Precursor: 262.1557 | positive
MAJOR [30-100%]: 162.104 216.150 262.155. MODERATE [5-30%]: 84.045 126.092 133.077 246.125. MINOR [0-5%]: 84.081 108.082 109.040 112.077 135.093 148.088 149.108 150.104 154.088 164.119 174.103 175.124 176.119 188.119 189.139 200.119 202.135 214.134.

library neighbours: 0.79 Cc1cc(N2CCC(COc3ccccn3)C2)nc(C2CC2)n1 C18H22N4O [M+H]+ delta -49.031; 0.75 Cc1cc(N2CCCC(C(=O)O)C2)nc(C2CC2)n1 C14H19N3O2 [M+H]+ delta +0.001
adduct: [M+H]+
candidate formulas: C11H20FN3O3 (-1.7 ppm), C14H19N3O2 (+2.7 ppm), C13H24ClNO2 (-4.3 ppm), C9H20ClN7 (+5.9 ppm); 8 CHNOPSFCl formulas within 10 ppm
formula: C14H19N3O2
smiles: Cc1cc(N2CCC(C)(C(=O)O)C2)nc(C2CC2)n1
instrument: Bruker timsTOF Pro 2
collision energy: 40 eV
ccs: 163.2
